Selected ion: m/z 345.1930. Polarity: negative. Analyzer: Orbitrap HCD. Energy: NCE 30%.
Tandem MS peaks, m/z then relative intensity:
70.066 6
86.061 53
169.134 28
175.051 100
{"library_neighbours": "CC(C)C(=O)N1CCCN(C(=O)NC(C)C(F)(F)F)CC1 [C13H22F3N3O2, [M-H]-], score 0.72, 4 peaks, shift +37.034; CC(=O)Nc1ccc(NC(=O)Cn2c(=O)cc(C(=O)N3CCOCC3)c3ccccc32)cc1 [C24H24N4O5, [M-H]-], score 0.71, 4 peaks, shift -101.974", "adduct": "[M-H]-", "formula": "C18H26N4O3", "smiles": "CC(=O)Nc1cccc(NC(=O)N2CCCN(C(=O)C(C)C)CC2)c1"}
